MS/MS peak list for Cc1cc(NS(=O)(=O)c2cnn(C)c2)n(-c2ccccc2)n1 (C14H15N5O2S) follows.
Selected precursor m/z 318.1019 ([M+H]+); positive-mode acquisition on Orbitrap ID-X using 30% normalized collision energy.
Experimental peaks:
S (> 30 %) at m/z 172.0868 [C10H10N3+]	173.0947 [C10H11N3+].
M (5–30 %) at m/z 70.0648	206.0367	236.0489 [C10H10N3O2S+]	244.0292	318.1027 [C14H16N5O2S+].
